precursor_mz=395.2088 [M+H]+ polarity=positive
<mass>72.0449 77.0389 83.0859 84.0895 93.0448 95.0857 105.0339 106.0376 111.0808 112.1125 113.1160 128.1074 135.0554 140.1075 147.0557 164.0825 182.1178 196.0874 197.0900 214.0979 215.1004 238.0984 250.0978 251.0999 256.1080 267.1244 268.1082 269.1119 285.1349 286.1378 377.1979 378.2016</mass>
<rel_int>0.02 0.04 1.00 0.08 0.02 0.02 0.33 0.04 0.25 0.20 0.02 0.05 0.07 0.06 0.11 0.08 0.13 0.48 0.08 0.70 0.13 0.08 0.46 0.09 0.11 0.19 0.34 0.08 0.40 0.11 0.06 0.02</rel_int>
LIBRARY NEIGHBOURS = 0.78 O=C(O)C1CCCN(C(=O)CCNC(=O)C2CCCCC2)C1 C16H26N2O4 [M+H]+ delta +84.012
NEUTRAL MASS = 394.2005
FORMULA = C22H26N4O3
SMILES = O=C(CCNC(=O)C1CCCCC1)Nc1ccc(NC(=O)c2ccccc2)nc1
INSTRUMENT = Bruker timsTOF Pro 2
COLLISION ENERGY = 40 eV
CCS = 209.2
